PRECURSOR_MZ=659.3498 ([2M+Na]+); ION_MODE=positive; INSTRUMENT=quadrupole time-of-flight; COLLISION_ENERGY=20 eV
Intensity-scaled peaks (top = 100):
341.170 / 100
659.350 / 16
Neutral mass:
318.1804
What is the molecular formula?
C15H22N6O2
Identify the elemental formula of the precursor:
C30H44N12NaO4+
